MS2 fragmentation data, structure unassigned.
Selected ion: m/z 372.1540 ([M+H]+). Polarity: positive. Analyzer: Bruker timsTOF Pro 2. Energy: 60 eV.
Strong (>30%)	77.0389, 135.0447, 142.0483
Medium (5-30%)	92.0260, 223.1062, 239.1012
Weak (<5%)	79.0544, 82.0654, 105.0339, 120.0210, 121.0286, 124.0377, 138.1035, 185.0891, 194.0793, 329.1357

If [M+H]+ is correct, the neutral compound is 372.1540 - 1.0073 = 371.1467 Da.
Formula: C17H20F3N3O3, +2.8 ppm, RDBE 8 (one of 79 candidates at 10 ppm).
Fragment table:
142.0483 C4H7F3NO+, loss of C13H14N2O2
124.0377 C4H5F3N+, loss of C13H16N2O3
79.0544 C6H7+, loss of C11H14F3N3O3
77.0389 C6H5+, loss of C11H16F3N3O3; phenyl
The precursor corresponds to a C17H20F3N3O3 species with structure COc1ccccc1-c1nc(C2CCN(CC(O)C(F)(F)F)CC2)no1.
